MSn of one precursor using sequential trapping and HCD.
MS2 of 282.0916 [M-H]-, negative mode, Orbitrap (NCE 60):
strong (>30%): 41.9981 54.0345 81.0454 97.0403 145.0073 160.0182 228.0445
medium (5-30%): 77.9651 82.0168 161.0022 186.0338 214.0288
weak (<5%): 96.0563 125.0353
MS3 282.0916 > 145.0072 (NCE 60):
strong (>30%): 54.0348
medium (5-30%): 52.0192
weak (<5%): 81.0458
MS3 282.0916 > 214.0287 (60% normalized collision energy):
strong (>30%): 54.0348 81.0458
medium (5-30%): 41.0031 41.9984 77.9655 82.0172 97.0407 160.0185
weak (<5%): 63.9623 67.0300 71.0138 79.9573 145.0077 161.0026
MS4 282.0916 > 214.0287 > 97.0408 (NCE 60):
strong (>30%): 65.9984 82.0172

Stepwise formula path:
C12H16N3O3S- -(C8H11NO)-> C4H5N2O2S-
C12H16N3O3S- -(C5H8)-> C7H8N3O3S-
FORMULA: C12H17N3O3S
SMILES: CC1CC=CCC1C(=O)NS(=O)(=O)c1ccnn1C
